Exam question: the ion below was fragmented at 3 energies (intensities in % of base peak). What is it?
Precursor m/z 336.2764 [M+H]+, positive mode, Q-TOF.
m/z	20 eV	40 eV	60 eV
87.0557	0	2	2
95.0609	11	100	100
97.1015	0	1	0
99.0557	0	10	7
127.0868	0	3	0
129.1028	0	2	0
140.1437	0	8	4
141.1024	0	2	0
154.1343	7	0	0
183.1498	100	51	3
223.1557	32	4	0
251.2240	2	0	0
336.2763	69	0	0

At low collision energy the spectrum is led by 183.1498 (C10H19N2O+); at high energy, 95.0609 (C5H7N2+) takes over.
1. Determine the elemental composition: C18H33N5O
2. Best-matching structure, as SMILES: CCCN(Cc1cnn(C)c1)C(=O)NCCN1CC(C)CC(C)C1
